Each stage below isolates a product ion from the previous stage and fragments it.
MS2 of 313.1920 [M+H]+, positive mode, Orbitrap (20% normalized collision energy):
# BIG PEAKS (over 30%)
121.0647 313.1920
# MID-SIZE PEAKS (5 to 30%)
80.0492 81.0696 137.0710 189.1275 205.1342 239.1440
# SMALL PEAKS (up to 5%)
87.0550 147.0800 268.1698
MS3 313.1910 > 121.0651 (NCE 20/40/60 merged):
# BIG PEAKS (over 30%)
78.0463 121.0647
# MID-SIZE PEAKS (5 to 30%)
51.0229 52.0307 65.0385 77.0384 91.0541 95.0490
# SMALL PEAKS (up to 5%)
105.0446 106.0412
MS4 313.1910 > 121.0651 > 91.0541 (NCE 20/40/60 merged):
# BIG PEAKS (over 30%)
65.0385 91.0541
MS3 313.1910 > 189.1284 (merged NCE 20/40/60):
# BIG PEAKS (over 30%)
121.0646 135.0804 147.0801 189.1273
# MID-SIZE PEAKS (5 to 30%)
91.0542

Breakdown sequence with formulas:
C19H25N2O2+ -(C11H16N2O)-> C8H9O+ -(CH2O)-> C7H7+
C19H25N2O2+ -(C6H8N2O)-> C13H17O+
1. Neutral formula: C19H24N2O2
2. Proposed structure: COc1ccc(C2CCCCN(C(=O)Cn3cccc3)C2)cc1
